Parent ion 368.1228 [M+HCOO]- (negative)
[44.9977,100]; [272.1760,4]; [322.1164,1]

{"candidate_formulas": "C16H16F3N3O (+0.2 ppm), C11H22FN5OS2 (-1.2 ppm), C8H20F3N5O3S (+2.2 ppm), C12H23FN3O2PS (+4.1 ppm); 21 CHNOPSFCl formulas within 5 ppm", "formula": "C16H16F3N3O", "groups": "amide; benzene ring; pyridine; piperidine; trifluoromethyl", "smiles": "NC(=O)C1CCN(c2ccnc3cc(C(F)(F)F)ccc23)CC1", "instrument": "Orbitrap ID-X", "collision_energy": "NCE 20%"}
